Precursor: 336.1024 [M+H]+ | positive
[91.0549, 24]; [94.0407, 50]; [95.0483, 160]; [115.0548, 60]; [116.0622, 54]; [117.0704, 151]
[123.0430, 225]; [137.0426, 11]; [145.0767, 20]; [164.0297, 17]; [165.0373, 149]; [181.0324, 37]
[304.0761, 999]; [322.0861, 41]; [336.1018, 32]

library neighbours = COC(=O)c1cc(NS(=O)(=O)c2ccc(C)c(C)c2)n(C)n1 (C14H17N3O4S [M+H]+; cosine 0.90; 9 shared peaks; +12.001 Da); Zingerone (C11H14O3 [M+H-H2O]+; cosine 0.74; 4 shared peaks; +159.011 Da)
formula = C15H17N3O4S
fragments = 304.0761 C14H14N3O3S+, 165.0373 C9H9OS+, 117.0704 C9H9+, 116.0622 C9H8+, 115.0548 C9H7+
neutral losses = CH4O (methanol) to 304.0761
name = methyl 5-(2,3-dihydro-1H-indene-5-sulfonamido)-1-methyl-1H-pyrazole-3-carboxylate
smiles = COC(=O)c1cc(NS(=O)(=O)c2ccc3c(c2)CCC3)n(C)n1
instrument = Bruker timsTOF Pro 2
collision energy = 20/40/60 eV combined
ccs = 180.0
